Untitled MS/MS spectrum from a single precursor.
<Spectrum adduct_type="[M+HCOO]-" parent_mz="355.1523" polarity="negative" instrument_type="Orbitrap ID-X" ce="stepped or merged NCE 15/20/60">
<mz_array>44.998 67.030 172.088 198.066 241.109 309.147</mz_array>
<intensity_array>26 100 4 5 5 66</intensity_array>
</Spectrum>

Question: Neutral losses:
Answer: CH2O2 (formic acid from the adduct) to 309.147
Question: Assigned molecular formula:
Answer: C16H18N6O
Question: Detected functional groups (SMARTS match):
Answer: urea; benzene ring; imidazole; pyrazole
Question: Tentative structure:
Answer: Cc1cc(NC(=O)Nc2ccc(Cn3ccnc3)cc2)nn1C
